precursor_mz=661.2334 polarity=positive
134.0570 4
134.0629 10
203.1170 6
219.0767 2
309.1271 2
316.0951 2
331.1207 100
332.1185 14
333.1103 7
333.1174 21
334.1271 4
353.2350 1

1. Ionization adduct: [2M+H]+
2. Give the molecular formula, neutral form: C18H19ClN2O2
3. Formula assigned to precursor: C36H39Cl2N4O4+
4. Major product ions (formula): 331.1207 C18H20ClN2O2+, 203.1170 C12H15N2O+
5. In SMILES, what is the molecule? NCc1ccc(C(=O)N2CCC(Oc3ccccc3Cl)C2)cc1
6. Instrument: Bruker timsTOF Pro 2
7. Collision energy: 40 eV
8. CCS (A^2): 253.3
